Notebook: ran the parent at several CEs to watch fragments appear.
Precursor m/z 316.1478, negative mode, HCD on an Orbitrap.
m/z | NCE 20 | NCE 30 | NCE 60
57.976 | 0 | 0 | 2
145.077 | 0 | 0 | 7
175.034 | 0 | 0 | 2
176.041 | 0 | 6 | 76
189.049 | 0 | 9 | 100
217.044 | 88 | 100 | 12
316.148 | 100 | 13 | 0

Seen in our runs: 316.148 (C17H22N3OS-) tops the low-energy scan, 189.049 (C10H9N2S-) tops the high-energy scan.
Q: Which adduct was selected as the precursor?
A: [M-H]-
Q: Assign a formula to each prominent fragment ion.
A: 217.044 C11H9N2OS-; 189.049 C10H9N2S-; 176.041 C9H8N2S-
Q: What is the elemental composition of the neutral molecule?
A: C17H23N3OS
Q: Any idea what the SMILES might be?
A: Cc1cc2nc(SCC(=O)N3CCCCCC3)[nH]c2cc1C
